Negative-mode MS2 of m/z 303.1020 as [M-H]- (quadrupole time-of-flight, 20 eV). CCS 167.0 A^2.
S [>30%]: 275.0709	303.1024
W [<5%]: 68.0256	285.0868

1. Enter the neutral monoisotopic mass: 304.1091
2. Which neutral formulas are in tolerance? C15H17ClN4O (+0.6 ppm), C7H15F3N6O4 (-4.6 ppm), C10H19F3N2O3S (+8.0 ppm); 53 CHNOPSFCl formulas within 10 ppm
3. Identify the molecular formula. C15H17ClN4O
4. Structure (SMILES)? CC(C(=O)NC1(c2ccccc2Cl)CCC1)n1cncn1
